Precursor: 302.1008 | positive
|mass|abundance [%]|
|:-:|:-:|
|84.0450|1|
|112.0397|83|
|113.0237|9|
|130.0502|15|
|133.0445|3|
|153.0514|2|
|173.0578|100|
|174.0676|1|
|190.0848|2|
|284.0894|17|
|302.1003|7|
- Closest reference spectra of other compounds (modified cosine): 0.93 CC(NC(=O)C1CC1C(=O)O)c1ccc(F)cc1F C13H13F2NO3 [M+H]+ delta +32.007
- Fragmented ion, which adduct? [M+H]+
- Formulas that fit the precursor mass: C9H20FN3O3S2 (+1.7 ppm), C9H20NO8P (+2.9 ppm), C14H14F3NO3 (+3.1 ppm), C10H13F2N7S (+4.7 ppm), C13H16FNO6 (-8.8 ppm); 44 CHNOPSFCl formulas within 10 ppm
- Formula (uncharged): C14H14F3NO3
- PRECURSOR_FORMULA: C14H15F3NO3+
- Determine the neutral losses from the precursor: H2O (water) to 284.0894
- What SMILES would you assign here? CC(NC(=O)C1CC1C(=O)O)c1ccc(C(F)(F)F)cc1
- Instrument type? Bruker timsTOF Pro 2
- CE: 20 eV
- CCS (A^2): 170.8
